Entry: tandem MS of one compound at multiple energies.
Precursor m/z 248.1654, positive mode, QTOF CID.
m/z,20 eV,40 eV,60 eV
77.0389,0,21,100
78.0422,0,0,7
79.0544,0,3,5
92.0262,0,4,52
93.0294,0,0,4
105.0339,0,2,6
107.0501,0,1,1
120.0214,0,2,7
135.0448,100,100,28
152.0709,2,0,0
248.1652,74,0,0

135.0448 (C8H7O2+) rules the low-energy spectrum, and 77.0389 (C6H5+) rules the high-energy one.
ADDUCT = [M+H]+
FRAGMENTS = 135.0448 C8H7O2+; 92.0262 C6H4O+; 77.0389 C6H5+
FORMULA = C15H21NO2
SMILES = COc1ccccc1C(=O)NCC1CCCCC1
NAME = N-(cyclohexylmethyl)-2-methoxybenzamide
